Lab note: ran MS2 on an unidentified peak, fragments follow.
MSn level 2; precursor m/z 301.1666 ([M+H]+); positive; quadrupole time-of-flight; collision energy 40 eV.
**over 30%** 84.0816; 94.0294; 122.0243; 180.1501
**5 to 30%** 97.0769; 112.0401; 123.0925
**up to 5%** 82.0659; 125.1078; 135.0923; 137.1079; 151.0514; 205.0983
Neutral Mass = 300.1586
Precursor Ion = C16H21N4O2+
Formula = C16H20N4O2
Groups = amide, phenol, pyridine, piperidine, pyrazole
Smiles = CCn1cc(C2CCN(C(=O)c3ncccc3O)CC2)cn1
